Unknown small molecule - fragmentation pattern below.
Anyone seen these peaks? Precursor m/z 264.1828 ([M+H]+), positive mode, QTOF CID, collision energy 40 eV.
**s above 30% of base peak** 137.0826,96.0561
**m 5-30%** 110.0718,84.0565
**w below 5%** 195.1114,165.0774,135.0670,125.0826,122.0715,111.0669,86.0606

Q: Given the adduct [M+H]+, what is the neutral mass? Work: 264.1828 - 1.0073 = 263.1755 Da.
Within 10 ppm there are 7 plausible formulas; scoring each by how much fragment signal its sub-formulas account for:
C10H22FN5O2 -0.9 ppm, 5%
C11H26N3O2P -2.8 ppm, 71%
C13H21N5O +3.5 ppm, 100%
C12H26ClN3O -3.5 ppm, 66%
C12H25NO5 +8.6 ppm, 69%
Looks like C13H21N5O is the answer: fragments fit, +3.5 ppm, RDBE 6.
Annotated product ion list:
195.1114 C8H13N5O+, loss of C5H9
165.0774 C7H9N4O+, loss of C6H13N
137.0826 C6H9N4+, loss of C7H13NO
135.0670 C6H7N4+, loss of C7H15NO
125.0826 C5H9N4+, loss of C8H13NO
122.0715 C6H8N3+, loss of C7H14N2O
110.0718 C5H8N3+, loss of C8H14N2O
96.0561 C4H6N3+, loss of C9H16N2O
84.0565 C3H6N3+, loss of C10H16N2O
Which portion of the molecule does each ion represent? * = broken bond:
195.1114 *N1Cc2nnc(C)n2CC1C(=O)NC
137.0826 *C1Cn2c(C)nnc2CN1*
135.0670 *C1Cn2c(C)nnc2CN1*
110.0718 *Cc1nnc(C)n1C*
Verdict: CNC(=O)C1Cn2c(C)nnc2CN1CC=C(C)C (formula C13H21N5O).
